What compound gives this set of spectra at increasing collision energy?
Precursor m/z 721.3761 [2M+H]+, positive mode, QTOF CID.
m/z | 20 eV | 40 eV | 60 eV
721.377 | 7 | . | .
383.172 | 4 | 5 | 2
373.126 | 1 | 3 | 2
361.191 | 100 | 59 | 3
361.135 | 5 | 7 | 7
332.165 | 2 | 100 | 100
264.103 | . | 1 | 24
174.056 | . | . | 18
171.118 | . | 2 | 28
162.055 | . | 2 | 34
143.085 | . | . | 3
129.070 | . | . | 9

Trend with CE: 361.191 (C23H25N2O2+) dominant early, 332.165 (C22H22NO2+) dominant late.
1. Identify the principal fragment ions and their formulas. 361.191 C23H25N2O2+; 332.165 C22H22NO2+; 264.103 C17H14NO2+; 174.056 C10H8NO2+; 171.118 C13H15+; 162.055 C9H8NO2+
2. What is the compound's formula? C23H24N2O2
3. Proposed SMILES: O=C1NCC(C(=O)N2CC(c3ccccc3)C3CCCC32)c2ccccc21
4. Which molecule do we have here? 4-{3-phenyl-octahydrocyclopenta[b]pyrrole-1-carbonyl}-1,2,3,4-tetrahydroisoquinolin-1-one
